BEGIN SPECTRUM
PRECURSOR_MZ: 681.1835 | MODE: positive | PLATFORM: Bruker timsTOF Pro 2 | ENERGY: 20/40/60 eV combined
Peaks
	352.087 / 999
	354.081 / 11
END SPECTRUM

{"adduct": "[2M+Na]+", "formula": "C14H20ClN3O2S", "precursor_ion": "C28H40Cl2N6NaO4S2+"}
